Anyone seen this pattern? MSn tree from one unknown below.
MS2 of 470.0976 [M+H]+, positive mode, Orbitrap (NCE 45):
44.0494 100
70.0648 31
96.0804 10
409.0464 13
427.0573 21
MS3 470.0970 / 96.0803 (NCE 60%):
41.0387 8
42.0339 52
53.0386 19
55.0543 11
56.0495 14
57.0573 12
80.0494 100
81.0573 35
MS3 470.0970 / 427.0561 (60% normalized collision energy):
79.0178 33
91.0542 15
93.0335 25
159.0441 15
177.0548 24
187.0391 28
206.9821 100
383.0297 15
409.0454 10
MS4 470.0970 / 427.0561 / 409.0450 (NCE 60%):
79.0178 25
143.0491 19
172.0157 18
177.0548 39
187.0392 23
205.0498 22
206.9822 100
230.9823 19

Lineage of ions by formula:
C22H20ClF3NO5+, minus C16H10ClF3O5 gives C6H10N+
C22H20ClF3NO5+, minus C2H5N gives C20H15ClF3O5+, minus H2O gives C20H13ClF3O4+
Question: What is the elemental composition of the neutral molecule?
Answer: C22H19ClF3NO5
Question: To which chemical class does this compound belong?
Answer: Flavonoids / Flavones
Question: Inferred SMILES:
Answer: o1c(-c2ccc(C(F)(F)F)cc2Cl)cc(=O)c2c(O)cc(O)c(C3CCN(C)C3CO)c12
Question: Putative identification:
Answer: Voruciclib
